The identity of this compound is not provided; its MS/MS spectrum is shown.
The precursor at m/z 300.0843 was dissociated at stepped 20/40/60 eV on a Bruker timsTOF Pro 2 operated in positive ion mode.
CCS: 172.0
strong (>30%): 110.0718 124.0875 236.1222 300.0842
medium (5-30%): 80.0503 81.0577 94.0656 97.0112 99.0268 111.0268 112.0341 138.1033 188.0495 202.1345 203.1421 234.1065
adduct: [M+H]+
neutral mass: 299.0762
precursor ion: C12H18N3O2S2+
formula: C12H17N3O2S2
smiles: Cc1cc(S(=O)(=O)Nc2cc(C(C)C)n[nH]2)sc1C
